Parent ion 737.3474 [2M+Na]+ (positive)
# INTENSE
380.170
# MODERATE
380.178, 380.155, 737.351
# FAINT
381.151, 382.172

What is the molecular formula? C18H23N5O3. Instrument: Bruker timsTOF Pro 2. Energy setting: 20 eV. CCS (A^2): 273.6.
